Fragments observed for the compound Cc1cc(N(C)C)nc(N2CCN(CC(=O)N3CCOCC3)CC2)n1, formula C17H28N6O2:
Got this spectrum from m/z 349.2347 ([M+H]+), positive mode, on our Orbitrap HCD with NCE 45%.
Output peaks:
tall, > 30 %: [179.129 [C9H15N4+]]
medium, 5–30 %: [153.113 [C7H13N4+], 205.145 [C11H17N4+], 234.171 [C12H20N5+]]
